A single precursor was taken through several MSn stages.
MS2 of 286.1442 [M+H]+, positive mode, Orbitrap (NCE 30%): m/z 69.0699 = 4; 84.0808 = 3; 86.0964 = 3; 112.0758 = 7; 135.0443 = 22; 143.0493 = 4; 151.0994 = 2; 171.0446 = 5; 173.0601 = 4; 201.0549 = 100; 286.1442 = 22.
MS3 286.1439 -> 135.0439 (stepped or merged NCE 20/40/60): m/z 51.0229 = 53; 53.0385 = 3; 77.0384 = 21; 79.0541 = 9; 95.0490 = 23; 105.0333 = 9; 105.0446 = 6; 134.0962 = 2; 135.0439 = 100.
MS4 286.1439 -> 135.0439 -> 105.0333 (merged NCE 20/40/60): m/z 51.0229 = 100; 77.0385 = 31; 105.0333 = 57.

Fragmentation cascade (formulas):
C17H20NO3+ -(C9H13NO)-> C8H7O2+ -(CH2O)-> C7H5O+
Which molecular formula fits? C17H19NO3. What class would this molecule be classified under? Alkaloids and derivatives. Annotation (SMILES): C(=CC=CC(=O)N1CCCCC1)c1ccc2c(c1)OCO2. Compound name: piperine. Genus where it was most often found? Piper.
